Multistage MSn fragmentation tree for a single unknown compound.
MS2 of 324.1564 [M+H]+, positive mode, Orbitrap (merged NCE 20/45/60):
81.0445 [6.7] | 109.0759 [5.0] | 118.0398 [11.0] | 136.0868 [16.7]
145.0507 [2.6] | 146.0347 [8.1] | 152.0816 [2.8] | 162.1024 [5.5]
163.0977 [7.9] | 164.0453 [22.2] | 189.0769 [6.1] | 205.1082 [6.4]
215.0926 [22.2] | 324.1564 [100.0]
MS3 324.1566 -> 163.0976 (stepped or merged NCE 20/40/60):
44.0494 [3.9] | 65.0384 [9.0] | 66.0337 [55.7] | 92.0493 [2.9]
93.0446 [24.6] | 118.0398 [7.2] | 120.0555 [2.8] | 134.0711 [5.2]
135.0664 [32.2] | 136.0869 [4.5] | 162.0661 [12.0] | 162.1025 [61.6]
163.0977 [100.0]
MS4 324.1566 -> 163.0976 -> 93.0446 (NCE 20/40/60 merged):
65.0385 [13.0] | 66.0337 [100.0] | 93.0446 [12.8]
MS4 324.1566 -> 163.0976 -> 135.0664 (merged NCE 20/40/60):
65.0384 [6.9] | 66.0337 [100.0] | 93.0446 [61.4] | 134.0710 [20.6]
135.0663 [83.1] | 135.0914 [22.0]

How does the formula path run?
C16H18N7O+ -(C8H7N3O)-> C8H11N4+ -(C3H6N2)-> C5H5N2+
C16H18N7O+ -(C8H7N3O)-> C8H11N4+ -(C2H4)-> C6H7N4+
1. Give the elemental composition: C16H17N7O
2. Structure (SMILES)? Cc1cncnc1N1CCN(C(=O)c2ccc3nccn3n2)CC1
